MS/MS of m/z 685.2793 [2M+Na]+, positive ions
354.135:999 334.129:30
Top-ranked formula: C16H18FN5O2. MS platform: Bruker timsTOF Pro 2. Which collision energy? stepped 20/40/60 eV. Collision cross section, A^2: 254.4.
